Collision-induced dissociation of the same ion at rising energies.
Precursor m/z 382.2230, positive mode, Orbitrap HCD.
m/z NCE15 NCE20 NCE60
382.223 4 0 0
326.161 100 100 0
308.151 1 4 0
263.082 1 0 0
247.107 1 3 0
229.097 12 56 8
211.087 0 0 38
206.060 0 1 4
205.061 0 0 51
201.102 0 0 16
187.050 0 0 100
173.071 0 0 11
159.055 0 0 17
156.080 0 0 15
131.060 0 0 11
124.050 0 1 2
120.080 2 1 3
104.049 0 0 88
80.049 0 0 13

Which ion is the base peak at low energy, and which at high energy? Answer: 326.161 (C17H20N5O2+) and 187.050 (C10H7N2O2+), respectively.
Q: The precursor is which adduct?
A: [M+H]+
Q: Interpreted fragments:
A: 326.161 C17H20N5O2+, 229.097 C13H13N2O2+, 211.087 C13H11N2O+, 201.102 C12H13N2O+, 187.050 C10H7N2O2+, 173.071 C10H9N2O+, 159.055 C9H7N2O+, 131.060 C8H7N2+
Q: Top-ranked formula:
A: C21H27N5O2
Q: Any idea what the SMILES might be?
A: CCCOc1cn(-c2ccccc2)nc1C(=O)Nc1cc(C)nn1C(C)(C)C
